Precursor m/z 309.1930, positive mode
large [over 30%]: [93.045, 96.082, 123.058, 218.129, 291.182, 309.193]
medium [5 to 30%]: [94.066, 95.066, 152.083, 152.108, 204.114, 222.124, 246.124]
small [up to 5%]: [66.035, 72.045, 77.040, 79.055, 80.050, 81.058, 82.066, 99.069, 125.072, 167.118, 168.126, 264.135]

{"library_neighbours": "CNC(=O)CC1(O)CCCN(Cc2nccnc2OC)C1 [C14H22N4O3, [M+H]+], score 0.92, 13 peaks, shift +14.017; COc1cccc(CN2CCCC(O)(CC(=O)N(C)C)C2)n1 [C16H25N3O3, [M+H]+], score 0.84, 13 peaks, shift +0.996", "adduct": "[M+H]+", "formula": "C15H24N4O3", "precursor_ion": "C15H25N4O3+", "neutral_losses": "H2O (water) to 291.182", "groups": "amide; alcohol; methoxy; tertiary amine; piperidine", "smiles": "COc1nccnc1CN1CCCC(O)(CC(=O)N(C)C)C1", "instrument": "Bruker timsTOF Pro 2", "collision_energy": "20/40/60 eV combined", "ccs": "173.9"}
